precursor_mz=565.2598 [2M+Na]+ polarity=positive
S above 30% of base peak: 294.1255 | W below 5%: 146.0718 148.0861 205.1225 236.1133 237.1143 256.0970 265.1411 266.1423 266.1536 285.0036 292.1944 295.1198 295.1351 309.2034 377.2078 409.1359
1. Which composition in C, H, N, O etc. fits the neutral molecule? C12H21N3O2S
2. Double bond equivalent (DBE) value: 4
3. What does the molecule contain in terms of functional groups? sulfonamide; pyrazole
4. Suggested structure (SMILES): CCN(C1CCCCC1)S(=O)(=O)c1cnn(C)c1
5. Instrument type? Bruker timsTOF Pro 2
6. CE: 40 eV
7. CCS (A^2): 241.7
